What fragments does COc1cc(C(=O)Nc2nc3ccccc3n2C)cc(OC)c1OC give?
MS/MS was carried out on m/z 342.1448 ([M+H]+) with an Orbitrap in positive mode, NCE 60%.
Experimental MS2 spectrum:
# Medium [5-30%]
79.054, 81.033, 81.070, 95.049, 96.057, 109.065, 122.036, 124.052, 167.070
# Large [>30%]
139.075, 152.047, 195.065
